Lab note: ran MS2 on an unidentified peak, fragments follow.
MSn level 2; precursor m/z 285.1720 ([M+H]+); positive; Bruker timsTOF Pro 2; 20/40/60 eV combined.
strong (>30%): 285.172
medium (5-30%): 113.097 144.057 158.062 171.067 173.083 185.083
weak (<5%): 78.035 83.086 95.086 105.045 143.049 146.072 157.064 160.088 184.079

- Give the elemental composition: C16H20N4O
- Suggested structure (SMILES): CN(CCC1CCOCC1)c1nc2ccccn2c1C#N
